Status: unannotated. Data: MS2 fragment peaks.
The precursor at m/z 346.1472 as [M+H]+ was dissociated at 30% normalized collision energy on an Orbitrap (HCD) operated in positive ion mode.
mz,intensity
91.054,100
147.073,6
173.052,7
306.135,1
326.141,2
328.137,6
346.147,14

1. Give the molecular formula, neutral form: C17H17F2N5O
2. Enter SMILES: Cc1nn(C(F)F)c(C)c1C(=O)Nc1ccn(Cc2ccccc2)n1
